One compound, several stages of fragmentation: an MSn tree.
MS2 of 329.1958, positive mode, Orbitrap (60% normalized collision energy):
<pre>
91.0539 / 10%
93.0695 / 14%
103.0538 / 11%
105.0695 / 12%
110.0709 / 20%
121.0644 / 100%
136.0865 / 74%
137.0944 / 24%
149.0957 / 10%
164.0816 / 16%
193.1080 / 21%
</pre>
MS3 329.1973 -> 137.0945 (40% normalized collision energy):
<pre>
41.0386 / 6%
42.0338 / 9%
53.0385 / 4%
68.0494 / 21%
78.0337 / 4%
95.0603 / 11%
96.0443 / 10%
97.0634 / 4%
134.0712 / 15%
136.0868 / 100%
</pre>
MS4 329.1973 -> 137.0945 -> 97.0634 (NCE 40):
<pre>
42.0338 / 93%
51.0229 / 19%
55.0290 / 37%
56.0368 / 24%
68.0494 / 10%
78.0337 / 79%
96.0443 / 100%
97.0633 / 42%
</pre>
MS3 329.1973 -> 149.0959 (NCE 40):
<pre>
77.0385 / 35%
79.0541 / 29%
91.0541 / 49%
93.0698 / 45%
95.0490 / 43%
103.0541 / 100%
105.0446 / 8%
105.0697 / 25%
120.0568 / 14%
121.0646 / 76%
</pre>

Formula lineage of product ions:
C18H25N4O2+ -(C11H14NO2)-> C7H11N3+ -(C3H4)-> C4H7N3+
C18H25N4O2+ -(C8H12N4O)-> C10H13O+
1. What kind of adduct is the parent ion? [M+H]+
2. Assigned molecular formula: C18H24N4O2
3. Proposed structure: C(=O)(NCCc1ccccc1OCC)C1CCc2nc(C)nn2C1
